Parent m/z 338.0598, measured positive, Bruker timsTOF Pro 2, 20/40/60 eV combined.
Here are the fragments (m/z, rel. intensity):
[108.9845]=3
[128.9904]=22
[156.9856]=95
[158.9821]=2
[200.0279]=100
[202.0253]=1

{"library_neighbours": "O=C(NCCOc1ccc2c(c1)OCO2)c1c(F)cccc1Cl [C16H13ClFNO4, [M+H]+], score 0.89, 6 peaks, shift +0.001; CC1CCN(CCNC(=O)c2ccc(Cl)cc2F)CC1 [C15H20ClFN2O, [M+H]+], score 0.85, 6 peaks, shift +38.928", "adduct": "[M+H]+", "neutral_mass": "337.0517", "formula": "C16H13ClFNO4", "fragments": "200.0279 C9H8ClFNO+; 156.9856 C7H3ClFO+; 128.9904 C6H3ClF+", "smiles": "O=C(NCCOc1ccc2c(c1)OCO2)c1ccc(F)cc1Cl"}
